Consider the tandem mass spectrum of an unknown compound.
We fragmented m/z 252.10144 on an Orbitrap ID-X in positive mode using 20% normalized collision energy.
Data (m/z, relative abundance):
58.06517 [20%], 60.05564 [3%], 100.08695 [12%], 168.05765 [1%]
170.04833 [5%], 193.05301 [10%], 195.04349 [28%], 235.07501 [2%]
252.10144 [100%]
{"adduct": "[M+H]+", "formula": "C11H14ClN5", "smiles": "CC1(C)N=C(N)N=C(N)N1c1ccc(Cl)cc1", "name": "Cycloguanil"}
